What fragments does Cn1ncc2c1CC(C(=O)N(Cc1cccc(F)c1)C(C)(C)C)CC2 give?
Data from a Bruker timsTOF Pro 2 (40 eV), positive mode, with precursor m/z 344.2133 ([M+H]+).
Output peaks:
94.066 0.028
109.045 0.190
135.093 1.000
163.087 0.071
243.130 0.020
288.151 0.250
344.214 0.030
CCS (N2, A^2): 188.1
